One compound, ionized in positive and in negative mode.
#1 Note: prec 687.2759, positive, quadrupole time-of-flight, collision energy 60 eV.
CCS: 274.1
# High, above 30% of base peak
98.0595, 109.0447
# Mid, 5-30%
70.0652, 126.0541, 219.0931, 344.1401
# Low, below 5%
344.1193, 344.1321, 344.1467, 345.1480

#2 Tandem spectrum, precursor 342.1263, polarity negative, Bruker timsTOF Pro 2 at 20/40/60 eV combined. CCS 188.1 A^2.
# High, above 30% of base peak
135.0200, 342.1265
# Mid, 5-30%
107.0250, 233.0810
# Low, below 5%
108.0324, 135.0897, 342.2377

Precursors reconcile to 343.1343 from 687.2759 as [2M+H]+, 343.1336 from 342.1263 as [M-H]-.
formula	C18H18FN3O3
fragments	from the [M-H]- precursor, 233.0810 C11H11N3O3-; 135.0200 C6H3N2O2-; 107.0250 C5H3N2O-
smiles	Fc1cccc(Cn2cc(NC(=O)CN3CCCC3=O)ccc2=O)c1
